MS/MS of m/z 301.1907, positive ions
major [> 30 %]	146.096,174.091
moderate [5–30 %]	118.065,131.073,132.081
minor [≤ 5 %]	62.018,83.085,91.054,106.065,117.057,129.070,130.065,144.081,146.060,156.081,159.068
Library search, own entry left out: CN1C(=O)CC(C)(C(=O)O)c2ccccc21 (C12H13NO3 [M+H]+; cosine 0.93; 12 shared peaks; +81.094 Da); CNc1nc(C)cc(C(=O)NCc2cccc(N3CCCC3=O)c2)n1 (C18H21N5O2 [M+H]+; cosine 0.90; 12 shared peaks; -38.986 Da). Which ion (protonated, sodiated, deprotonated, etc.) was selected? [M+H]+. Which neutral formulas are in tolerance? C18H24N2O2 (-1.2 ppm), C13H24F4N2O (+3.2 ppm), C11H21FN8O (+4.0 ppm); 11 CHNOPSFCl formulas within 5 ppm. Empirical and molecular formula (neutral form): C18H24N2O2. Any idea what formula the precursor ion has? C18H25N2O2+. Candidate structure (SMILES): Cc1ccc(N2CC(NC(=O)C3CCCCC3)CC2=O)cc1. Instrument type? Orbitrap ID-X. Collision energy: NCE 60.
